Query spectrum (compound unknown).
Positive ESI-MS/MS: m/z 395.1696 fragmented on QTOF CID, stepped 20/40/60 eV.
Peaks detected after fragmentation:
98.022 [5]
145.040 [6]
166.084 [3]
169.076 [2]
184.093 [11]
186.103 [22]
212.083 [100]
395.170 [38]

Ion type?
[M+H]+
Chemical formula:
C19H21F3N4O2
What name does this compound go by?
1-[4-(4-methylpyrimidin-2-yl)phenyl]-3-[1,1,1-trifluoro-3-(oxolan-2-yl)propan-2-yl]urea
Report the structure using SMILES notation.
C1COC(CC(NC(=O)Nc2ccc(-c3nccc(C)n3)cc2)C(F)(F)F)C1
